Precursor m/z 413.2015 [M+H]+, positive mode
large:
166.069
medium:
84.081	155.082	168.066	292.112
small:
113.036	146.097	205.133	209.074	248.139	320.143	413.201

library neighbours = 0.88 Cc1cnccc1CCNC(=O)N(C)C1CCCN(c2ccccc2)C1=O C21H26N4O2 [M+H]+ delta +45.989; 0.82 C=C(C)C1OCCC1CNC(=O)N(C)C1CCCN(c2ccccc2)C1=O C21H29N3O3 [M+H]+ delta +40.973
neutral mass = 412.1933
formula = C22H28N4O2S
fragments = 248.139 C13H18N3O2+; 166.069 C9H12NS+; 155.082 C7H11N2O2+; 84.081 C5H10N+
diagnostic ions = 84.081 = tetrahydropyridinium (piperidine type)
smiles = CN(C(=O)NCCc1nc2c(s1)CCCC2)C1CCCN(c2ccccc2)C1=O
name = 1-methyl-1-(2-oxo-1-phenylpiperidin-3-yl)-3-[2-(4,5,6,7-tetrahydro-1,3-benzothiazol-2-yl)ethyl]urea
instrument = Bruker timsTOF Pro 2
collision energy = 40 eV
ccs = 191.4
